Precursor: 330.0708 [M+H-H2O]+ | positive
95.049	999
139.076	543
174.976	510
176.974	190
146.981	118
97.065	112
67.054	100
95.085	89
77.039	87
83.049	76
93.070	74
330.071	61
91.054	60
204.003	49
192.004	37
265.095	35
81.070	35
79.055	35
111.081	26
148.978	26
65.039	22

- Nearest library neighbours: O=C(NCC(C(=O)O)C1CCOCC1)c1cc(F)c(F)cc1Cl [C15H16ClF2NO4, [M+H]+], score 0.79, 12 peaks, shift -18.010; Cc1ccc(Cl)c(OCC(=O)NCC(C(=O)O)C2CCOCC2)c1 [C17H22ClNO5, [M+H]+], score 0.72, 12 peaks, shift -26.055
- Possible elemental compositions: C15H16ClF2NO4 (+1.4 ppm), C9H20ClFN5O2PS (-2.0 ppm), C14H14ClN7S (+6.0 ppm); 99 CHNOPSFCl formulas within 10 ppm
- Which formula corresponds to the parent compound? C15H16ClF2NO4
- Fragment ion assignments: 174.976 C7H2ClF2O+; 146.981 C6H2ClF2+; 97.065 C6H9O+; 95.049 C6H7O+; 67.054 C5H7+
- Structural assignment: O=C(NCC(C(=O)O)C1CCOCC1)c1ccc(F)c(Cl)c1F
- Which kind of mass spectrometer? Bruker timsTOF Pro 2
- Collision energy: 20/40/60 eV combined
- CCS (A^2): 170.6
